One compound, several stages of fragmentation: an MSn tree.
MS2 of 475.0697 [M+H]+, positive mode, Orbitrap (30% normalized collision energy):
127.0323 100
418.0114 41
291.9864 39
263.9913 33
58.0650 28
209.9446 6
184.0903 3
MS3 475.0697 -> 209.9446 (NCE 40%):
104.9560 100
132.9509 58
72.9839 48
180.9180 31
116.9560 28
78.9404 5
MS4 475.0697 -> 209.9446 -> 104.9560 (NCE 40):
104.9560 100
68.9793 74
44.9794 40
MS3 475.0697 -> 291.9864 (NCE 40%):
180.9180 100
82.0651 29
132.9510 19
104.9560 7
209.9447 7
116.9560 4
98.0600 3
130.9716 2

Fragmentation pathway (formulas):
C18H24ClN4O3S3+ -(C13H19N3OS)-> C5H5ClNO2S2+
C18H24ClN4O3S3+ -(C8H13N3S)-> C10H11ClNO3S2+
{"formula": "C18H23ClN4O3S3", "class": "Piperidines / Piperidinecarboxylic acids and derivatives", "smiles": "C1CN(S(=O)(=O)c2ccc(Cl)s2)CCC1C(=O)Nc1nc2c(s1)CN(CC)CC2"}
